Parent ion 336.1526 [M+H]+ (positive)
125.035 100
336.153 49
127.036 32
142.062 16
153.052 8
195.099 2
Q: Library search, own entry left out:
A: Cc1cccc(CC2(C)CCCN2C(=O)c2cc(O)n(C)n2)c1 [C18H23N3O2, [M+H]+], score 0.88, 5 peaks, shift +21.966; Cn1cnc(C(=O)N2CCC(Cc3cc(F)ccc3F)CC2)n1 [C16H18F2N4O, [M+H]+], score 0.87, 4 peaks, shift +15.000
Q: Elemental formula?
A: C17H19F2N3O2
Q: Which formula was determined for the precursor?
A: C17H20F2N3O2+
Q: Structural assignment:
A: c1(F)cccc(F)c1C1(CNC(=O)c2cc(O)n(C)n2)CCCC1
Q: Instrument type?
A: Bruker timsTOF Pro 2
Q: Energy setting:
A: stepped 20/40/60 eV
Q: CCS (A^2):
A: 175.2
